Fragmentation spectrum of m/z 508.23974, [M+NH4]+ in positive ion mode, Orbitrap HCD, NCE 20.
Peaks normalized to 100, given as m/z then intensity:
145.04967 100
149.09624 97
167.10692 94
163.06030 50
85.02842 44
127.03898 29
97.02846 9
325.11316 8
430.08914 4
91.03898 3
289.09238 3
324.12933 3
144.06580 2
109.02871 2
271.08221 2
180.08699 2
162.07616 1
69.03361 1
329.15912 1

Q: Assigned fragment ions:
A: 167.10692 C10H15O2+; 163.06030 C6H11O5+; 149.09624 C10H13O+; 145.04967 C6H9O4+; 85.02842 C4H5O2+
Q: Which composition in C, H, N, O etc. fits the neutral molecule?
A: C22H34O12
Q: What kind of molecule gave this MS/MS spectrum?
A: Organooxygen compounds / Carbohydrates and carbohydrate conjugates
Q: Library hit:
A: jasminoside R
Q: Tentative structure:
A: CC1=C(C(=O)OC2OC(COC3OC(CO)C(O)C(O)C3O)C(O)C(O)C2O)C(C)(C)CC=C1
Q: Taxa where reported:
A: Gardenia jasminoides
